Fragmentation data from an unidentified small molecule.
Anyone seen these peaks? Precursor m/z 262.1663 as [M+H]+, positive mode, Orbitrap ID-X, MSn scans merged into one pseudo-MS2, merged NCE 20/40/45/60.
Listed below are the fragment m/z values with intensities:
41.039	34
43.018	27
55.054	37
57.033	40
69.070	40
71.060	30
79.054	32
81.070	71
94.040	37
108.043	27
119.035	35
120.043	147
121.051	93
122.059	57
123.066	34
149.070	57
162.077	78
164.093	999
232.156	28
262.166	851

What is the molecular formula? C13H19N5O. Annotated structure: CN(C)c1ncnc2c1ncn2CC1CCCOC1.
